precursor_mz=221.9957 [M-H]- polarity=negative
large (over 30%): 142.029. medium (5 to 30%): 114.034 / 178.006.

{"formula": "C10H6ClNO3", "name": "7-Chlorokynurenic acid", "smiles": "O=C(O)c1cc(=O)c2ccc(Cl)cc2[nH]1", "instrument": "Orbitrap ID-X", "collision_energy": "NCE 60"}
